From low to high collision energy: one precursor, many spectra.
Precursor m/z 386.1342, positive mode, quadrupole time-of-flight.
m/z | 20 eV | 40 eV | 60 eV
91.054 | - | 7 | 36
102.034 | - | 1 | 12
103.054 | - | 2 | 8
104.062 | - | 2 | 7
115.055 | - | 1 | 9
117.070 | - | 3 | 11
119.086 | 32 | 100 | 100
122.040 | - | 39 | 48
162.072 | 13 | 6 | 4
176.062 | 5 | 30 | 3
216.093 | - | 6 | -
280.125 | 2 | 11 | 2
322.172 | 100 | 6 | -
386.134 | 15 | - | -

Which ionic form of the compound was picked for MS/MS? [M+H]+
Main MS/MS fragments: 176.062 C9H7FN3+; 119.086 C9H11+; 117.070 C9H9+; 91.054 C7H7+
Molecular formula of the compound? C20H20FN3O2S
What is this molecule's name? 4-cyclopropyl-3-[(2,5-dimethylphenyl)methanesulfonyl]-5-(2-fluorophenyl)-4H-1,2,4-triazole
Resolved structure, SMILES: Cc1ccc(C)c(CS(=O)(=O)c2nnc(-c3ccccc3F)n2C2CC2)c1
